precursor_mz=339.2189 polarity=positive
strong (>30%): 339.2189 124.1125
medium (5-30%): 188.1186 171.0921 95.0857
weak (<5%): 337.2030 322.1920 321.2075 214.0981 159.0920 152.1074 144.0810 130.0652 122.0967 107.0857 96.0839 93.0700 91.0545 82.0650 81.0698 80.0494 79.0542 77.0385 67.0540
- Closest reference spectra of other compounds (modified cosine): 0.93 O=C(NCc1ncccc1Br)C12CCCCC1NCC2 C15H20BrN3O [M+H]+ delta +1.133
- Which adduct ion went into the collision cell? [M+H]+
- What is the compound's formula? C20H26N4O
- Formula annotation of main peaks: 171.0921 C11H11N2+; 124.1125 C8H14N+; 95.0857 C7H11+
- In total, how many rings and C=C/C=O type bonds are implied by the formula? 10
- Structural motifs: amide, secondary amine, benzene ring, pyrrolidine, pyrazole
- Canonical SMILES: O=C(NCCc1ccnn1-c1ccccc1)C12CCCCC1NCC2
- MS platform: Bruker timsTOF Pro 2
- CE: 20/40/60 eV combined
- Collision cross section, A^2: 181.1
